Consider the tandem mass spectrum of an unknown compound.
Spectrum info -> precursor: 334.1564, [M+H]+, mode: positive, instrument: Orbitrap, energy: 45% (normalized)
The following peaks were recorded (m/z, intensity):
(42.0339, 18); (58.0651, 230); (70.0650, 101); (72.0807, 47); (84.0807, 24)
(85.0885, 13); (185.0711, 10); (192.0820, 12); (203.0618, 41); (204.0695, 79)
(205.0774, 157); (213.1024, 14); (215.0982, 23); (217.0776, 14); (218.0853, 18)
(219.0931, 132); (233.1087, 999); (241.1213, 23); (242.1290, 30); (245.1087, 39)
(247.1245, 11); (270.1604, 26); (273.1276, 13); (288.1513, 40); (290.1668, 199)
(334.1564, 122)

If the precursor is [M+H]+, then M = 334.1564 - 1.0073 = 333.1491 Da.
Exam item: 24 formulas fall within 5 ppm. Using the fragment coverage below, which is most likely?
C9H22ClF2N7O2 -0.1 ppm, 38%
C8H22F2N7O3P +0.4 ppm, 96%
C17H20FN3O3 +0.8 ppm, 100%
C9H24FN5O5S +2.7 ppm, 91%
C11H21FN7O2P +3.9 ppm, 77%
C17H20FN3O3 was retained as the molecular formula: +0.8 ppm, RDBE 9, best fragment agreement.
Observed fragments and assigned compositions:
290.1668 C16H21FN3O+, loss of carbon dioxide (CO2)
233.1087 C13H14FN2O+, loss of C4H7NO2
219.0931 C12H12FN2O+, loss of C5H9NO2
205.0774 C11H10FN2O+, loss of C6H11NO2
204.0695 C11H9FN2O+, loss of C6H12NO2
70.0650 C4H8N+, loss of C13H13FN2O3
58.0651 C3H8N+, loss of C14H13FN2O3
Fragment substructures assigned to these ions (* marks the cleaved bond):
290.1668 *c1cn(CC)c2cc(N3CCN(C)CC3)c(F)cc2c1=O
Everything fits Pefloxacin, C17H20FN3O3, SMILES CCn1cc(C(=O)O)c(=O)c2cc(F)c(N3CCN(C)CC3)cc21.
Which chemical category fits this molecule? Organoheterocyclic compounds > Quinolines and derivatives > Quinoline carboxylic acids
